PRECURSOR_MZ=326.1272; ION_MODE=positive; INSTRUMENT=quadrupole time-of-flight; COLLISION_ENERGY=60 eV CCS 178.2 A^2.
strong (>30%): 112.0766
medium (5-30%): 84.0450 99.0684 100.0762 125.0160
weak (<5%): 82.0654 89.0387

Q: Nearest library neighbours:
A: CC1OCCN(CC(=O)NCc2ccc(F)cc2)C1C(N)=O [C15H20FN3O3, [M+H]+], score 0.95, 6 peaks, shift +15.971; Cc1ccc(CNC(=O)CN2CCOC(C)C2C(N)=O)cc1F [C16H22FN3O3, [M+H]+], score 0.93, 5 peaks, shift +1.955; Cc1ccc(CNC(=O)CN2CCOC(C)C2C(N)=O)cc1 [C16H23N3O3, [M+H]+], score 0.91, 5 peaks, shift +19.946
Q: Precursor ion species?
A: [M+H]+
Q: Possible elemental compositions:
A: C15H20ClN3O3 (+1.9 ppm), C11H21F2N5S2 (-2.2 ppm), C13H16FN5O4 (+4.0 ppm), C8H14F3N9O2 (-7.2 ppm); 46 CHNOPSFCl formulas within 10 ppm
Q: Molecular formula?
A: C15H20ClN3O3
Q: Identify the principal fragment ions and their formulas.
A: 125.0160 C7H6Cl+; 112.0766 C6H10NO+; 100.0762 C5H10NO+; 99.0684 C5H9NO+; 84.0450 C4H6NO+
Q: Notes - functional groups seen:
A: amide, tertiary amine, benzene ring, morpholine, aryl chloride
Q: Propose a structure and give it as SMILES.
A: CC1OCCN(CC(=O)NCc2cccc(Cl)c2)C1C(N)=O
Q: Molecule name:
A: (2R,3S)-4-({[(3-chlorophenyl)methyl]carbamoyl}methyl)-2-methylmorpholine-3-carboxamide
